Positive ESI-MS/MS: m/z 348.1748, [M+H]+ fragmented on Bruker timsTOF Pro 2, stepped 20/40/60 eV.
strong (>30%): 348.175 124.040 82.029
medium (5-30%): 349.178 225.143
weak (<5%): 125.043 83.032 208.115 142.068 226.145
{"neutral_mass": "347.1667", "precursor_ion": "C18H26N3O2S+", "fragments": "225.143 C12H21N2S+; 124.040 C6H6NO2+; 82.029 C4H4NO+", "formula": "C18H25N3O2S", "rdbe": "8", "groups": "amide; piperidine; thiazole", "smiles": "Cc1noc(C)c1C(=O)N1CCC(c2nc(C(C)(C)C)cs2)CC1", "name": "4-(4-tert-butyl-1,3-thiazol-2-yl)-1-(3,5-dimethyl-1,2-oxazole-4-carbonyl)piperidine"}
